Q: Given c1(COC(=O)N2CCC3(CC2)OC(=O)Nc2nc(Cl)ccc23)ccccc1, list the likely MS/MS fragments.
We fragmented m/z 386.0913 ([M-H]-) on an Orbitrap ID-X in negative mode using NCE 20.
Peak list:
41.998 5
143.060 5
152.985 26
191.036 2
386.089 100
